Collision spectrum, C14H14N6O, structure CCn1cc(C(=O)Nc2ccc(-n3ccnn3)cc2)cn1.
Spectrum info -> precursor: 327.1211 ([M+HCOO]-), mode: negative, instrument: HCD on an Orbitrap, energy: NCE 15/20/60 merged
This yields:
44.9977 7
67.0297 10 C3H3N2-
95.0610 4 C5H7N2-
130.0531 3
131.0609 8
157.0401 11
281.1151 100 C14H13N6O-
